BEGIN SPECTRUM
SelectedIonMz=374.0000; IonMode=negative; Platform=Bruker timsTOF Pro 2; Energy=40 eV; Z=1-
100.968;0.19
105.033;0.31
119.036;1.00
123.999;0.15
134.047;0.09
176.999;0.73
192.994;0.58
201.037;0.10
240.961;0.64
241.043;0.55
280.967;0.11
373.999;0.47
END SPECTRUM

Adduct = [M-H]-
Formula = C12H8F3N5O2S2
Smiles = c1ccnc2nc(NS(=O)(=O)c3ccc(SC(F)(F)F)cc3)nn12
